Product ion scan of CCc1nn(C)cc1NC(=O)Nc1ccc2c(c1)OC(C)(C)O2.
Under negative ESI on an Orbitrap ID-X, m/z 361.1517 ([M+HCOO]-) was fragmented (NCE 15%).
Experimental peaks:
+++ (>30%): [44.9977, 164.0711, 315.1457]
